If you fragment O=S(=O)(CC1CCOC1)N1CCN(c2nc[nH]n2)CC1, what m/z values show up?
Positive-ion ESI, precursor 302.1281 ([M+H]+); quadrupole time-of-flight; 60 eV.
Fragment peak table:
large [>30%]:
85.0516 / 97.0518 / 111.0672
medium [5-30%]:
83.0490 / 98.0594 / 110.0592 / 138.0784
small [<5%]:
68.0506 / 83.0614 / 84.0440 / 95.0362 / 109.0516 / 123.0667 / 151.0856 / 152.0948
Ion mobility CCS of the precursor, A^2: 166.0
